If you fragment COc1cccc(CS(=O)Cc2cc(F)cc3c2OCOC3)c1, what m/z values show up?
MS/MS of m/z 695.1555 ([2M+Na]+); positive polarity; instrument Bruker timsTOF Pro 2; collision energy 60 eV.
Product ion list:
Peak m/z,Intensity,Ion
192.023,100,
194.017,3,C8H8FNaOS+
238.007,25,C9H8FNaO3S+
329.062,23,C16H15FNaO3S+
Collision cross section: 241.9
